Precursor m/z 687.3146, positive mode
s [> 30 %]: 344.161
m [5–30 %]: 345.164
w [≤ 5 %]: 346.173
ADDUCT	[2M+H]+
FORMULA	C18H21N3O4
FRAGMENTS	344.161 C18H22N3O4+
RDBE	10
INSTRUMENT	Bruker timsTOF Pro 2
COLLISION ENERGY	20 eV
CCS	236.5
